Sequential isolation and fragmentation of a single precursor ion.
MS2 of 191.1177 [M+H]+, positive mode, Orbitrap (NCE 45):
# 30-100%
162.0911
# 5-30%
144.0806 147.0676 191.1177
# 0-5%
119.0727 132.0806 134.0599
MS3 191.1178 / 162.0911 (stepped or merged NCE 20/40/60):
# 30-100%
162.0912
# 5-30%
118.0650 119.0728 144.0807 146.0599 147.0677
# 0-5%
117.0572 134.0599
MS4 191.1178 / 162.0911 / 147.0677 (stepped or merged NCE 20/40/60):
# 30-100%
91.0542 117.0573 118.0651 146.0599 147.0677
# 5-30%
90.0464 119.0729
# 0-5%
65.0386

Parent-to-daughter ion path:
C11H15N2O+, minus CH3N gives C10H12NO+, minus CH3 gives C9H9NO+
FORMULA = C11H14N2O
SMILES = c1cnc2c(c1)COC21CCNCC1
